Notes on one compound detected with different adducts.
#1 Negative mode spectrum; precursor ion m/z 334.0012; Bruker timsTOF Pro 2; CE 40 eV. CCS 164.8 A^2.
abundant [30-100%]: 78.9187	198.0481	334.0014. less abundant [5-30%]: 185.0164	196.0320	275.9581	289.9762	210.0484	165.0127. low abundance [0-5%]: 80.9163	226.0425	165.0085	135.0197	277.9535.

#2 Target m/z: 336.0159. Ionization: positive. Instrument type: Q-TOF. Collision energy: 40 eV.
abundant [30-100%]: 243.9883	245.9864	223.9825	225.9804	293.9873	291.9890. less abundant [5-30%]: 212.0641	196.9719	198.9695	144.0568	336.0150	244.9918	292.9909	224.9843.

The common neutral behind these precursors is 335.0085 from 334.0012 as [M-H]-, 335.0086 from 336.0159 as [M+H]+.
{"formula": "C11H12BrF2N3O2", "fragments": "from the [M+H]+ precursor, 291.9890 C9H9BrF2N3O+, 243.9883 C8H8BrFN3+, 212.0641 C9H8F2N3O+", "smiles": "O=C(Nc1cnc(N2CCOCC2)c(Br)c1)C(F)F"}
